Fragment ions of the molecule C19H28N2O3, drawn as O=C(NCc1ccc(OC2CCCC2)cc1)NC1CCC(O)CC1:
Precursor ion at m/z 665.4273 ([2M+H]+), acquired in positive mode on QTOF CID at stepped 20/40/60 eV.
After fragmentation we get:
moderate (5 to 30%): 171.114 [C8H15N2O2+], 175.113 [C12H15O+]
major (over 30%): 107.050 [C7H7O+], 333.218 [C19H29N2O3+]
